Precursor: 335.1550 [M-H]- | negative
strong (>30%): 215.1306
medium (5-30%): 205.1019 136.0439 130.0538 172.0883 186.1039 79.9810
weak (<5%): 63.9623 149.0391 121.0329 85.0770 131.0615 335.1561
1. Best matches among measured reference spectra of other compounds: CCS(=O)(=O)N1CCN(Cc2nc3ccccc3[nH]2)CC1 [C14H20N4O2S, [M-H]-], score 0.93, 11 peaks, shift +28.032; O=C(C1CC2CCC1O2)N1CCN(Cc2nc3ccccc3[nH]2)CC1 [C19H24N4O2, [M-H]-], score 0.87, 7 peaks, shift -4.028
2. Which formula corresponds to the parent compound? C16H24N4O2S
3. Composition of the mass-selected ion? C16H23N4O2S-
4. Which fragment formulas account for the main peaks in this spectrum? 215.1306 C12H15N4-, 205.1019 C8H17N2O2S-, 136.0439 C4H10NO2S-
5. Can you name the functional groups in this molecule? tertiary amine; sulfonamide; benzene ring; piperazine; imidazole
6. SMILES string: CCCCS(=O)(=O)N1CCN(Cc2nc3ccccc3[nH]2)CC1
7. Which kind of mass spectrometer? Orbitrap ID-X
8. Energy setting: NCE 45%
